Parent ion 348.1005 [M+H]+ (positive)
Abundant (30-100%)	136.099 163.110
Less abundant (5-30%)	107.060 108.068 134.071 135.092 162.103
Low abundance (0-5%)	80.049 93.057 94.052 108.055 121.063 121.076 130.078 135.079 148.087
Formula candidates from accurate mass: C13H21ClF3NO2S (-0.4 ppm), C16H17N3O4S (-2.2 ppm), C16H20ClF2NOS (+2.9 ppm), C22H12F3N (+3.0 ppm); 45 CHNOPSFCl formulas within 5 ppm
What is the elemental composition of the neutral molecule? C16H17N3O4S
Annotate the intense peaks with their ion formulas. 163.110 C9H13N3+, 162.103 C9H12N3+, 136.099 C8H12N2+, 135.092 C8H11N2+, 135.079 C7H9N3+, 134.071 C7H8N3+, 108.068 C6H8N2+, 107.060 C6H7N2+
Proposed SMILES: O=S(=O)(Nc1ccc(N2CCCC2)nc1)c1cccc2c1OCO2
Putative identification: N-[6-(pyrrolidin-1-yl)pyridin-3-yl]-1,3-dioxaindane-4-sulfonamide
Instrument: Orbitrap ID-X
Energy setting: 60% (normalized)
